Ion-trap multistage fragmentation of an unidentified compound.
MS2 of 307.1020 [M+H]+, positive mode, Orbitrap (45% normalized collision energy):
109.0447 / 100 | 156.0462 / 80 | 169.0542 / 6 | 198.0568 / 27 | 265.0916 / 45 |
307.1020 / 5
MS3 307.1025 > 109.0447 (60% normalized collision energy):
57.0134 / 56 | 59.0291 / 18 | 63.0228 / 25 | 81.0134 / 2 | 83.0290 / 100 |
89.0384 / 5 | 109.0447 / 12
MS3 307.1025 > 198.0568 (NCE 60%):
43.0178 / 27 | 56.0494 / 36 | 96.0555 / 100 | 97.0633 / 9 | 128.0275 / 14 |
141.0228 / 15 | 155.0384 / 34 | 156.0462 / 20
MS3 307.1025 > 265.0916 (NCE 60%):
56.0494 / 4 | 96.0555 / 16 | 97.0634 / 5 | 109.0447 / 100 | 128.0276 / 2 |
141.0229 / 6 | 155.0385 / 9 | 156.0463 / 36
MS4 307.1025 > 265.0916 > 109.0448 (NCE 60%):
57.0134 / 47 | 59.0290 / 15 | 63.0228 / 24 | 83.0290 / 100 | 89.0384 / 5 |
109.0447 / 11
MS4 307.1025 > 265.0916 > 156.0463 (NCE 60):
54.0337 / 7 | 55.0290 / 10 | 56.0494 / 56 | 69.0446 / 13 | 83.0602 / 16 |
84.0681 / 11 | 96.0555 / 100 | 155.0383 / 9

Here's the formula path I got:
C14H16FN4OS+ -(C7H10N4OS)-> C7H6F+
C14H16FN4OS+ -(C7H6F)-> C7H10N4OS+
C14H16FN4OS+ -(C2H2O)-> C12H14FN4S+ -(C5H8N4S)-> C7H6F+
C14H16FN4OS+ -(C2H2O)-> C12H14FN4S+ -(C7H6F)-> C5H8N4S+
formula: C14H15FN4OS
smiles: CC(=O)N1CCCn2c(SCc3ccc(F)cc3)nnc21
